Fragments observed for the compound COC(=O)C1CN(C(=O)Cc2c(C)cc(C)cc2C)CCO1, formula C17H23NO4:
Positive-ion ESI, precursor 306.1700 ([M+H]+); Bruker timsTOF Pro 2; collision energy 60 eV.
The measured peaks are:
above 30% of base peak at m/z 105.070 [C8H9+]	133.102 [C10H13+].
5-30% at m/z 77.039 [C6H5+]	79.054	86.060 [C4H8NO+]	91.055 [C7H7+]	93.070	103.055 [C8H7+]	115.055 [C9H7+]	117.071 [C9H9+]	118.078 [C9H10+]	131.086 [C10H11+].
below 5% at m/z 107.086 [C8H11+].
